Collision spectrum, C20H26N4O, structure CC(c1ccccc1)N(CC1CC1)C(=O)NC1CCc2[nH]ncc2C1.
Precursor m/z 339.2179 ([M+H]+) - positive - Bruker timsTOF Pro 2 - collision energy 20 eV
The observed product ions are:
strong (>30%): 339.2189 [C20H27N4O+] 235.1560 [C12H19N4O+] 105.0706 [C8H9+]
medium (5-30%): 176.1441 [C12H18N+] 138.1034 [C7H12N3+] 72.0812 [C4H10N+]
Ion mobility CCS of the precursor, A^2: 180.6
